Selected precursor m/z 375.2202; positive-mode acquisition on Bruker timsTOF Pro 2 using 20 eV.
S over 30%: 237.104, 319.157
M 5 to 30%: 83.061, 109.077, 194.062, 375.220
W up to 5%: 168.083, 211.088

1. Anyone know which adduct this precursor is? [M+H]+
2. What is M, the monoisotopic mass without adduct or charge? 374.2118
3. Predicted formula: C20H27FN4O2
4. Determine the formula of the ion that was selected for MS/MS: C20H28FN4O2+
5. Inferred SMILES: Cc1nn(C(C)(C)C)cc1C(C)NC(=O)N1CCOc2cccc(F)c2C1
